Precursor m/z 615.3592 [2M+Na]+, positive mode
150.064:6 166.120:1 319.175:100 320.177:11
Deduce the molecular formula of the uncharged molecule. C14H24N4O3
Output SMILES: n1(C)nc(NC(=O)NCC2(O)CCC(C)CC2)cc1OC
Name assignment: 1-[(1-hydroxy-4-methylcyclohexyl)methyl]-3-(5-methoxy-1-methyl-1H-pyrazol-3-yl)urea
Instrument: Bruker timsTOF Pro 2
CE: 20/40/60 eV combined
Collision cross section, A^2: 264.4
